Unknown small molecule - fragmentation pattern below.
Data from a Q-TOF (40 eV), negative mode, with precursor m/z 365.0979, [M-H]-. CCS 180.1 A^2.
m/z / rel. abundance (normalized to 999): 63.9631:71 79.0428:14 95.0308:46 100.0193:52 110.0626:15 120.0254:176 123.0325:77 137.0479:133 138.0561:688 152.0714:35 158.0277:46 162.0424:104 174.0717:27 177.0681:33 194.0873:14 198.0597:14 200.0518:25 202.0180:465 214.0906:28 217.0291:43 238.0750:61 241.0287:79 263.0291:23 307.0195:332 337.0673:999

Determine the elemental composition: C17H19FN2O4S
Please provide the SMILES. COC(=O)c1cc(S(=O)(=O)NC2(c3ccc(F)cc3)CCC2)cn1C
State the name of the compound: methyl 4-{[1-(4-fluorophenyl)cyclobutyl]sulfamoyl}-1-methyl-1H-pyrrole-2-carboxylate
